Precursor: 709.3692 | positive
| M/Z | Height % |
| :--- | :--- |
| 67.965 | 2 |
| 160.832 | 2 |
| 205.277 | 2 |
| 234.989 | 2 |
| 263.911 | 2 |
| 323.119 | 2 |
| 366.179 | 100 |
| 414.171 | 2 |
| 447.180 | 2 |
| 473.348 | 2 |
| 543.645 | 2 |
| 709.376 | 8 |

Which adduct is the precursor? [2M+Na]+
Based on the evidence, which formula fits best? C19H25N3O3
Fragmentation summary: 366.179 C19H25N3NaO3+
MS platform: Bruker timsTOF Pro 2
CE: 20 eV
CCS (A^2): 268.1
